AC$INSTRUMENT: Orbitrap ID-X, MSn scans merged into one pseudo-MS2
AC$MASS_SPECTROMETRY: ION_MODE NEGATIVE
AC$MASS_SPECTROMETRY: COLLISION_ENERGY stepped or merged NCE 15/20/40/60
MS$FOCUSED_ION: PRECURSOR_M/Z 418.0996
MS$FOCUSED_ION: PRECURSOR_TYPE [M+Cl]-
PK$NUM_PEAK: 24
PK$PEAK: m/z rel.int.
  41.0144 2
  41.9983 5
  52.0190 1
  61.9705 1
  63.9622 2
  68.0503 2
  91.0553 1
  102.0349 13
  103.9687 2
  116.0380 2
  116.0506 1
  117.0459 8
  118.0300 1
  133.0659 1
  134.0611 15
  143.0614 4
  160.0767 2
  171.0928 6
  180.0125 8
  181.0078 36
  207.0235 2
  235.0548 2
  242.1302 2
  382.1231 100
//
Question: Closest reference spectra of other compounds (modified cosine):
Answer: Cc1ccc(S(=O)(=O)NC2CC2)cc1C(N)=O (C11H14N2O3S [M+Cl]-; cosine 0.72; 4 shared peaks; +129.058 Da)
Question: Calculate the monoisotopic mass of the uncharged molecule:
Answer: 383.1304
Question: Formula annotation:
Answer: C20H21N3O3S
Question: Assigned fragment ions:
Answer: 382.1231 C20H20N3O3S-; 181.0078 C7H5N2O2S-; 134.0611 C8H8NO-
Question: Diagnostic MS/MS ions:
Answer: 41.9983 = cyanate
Question: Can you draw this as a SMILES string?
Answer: Cc1ccc(C(=O)N2CCC(N=C3NS(=O)(=O)c4ccccc43)CC2)cc1
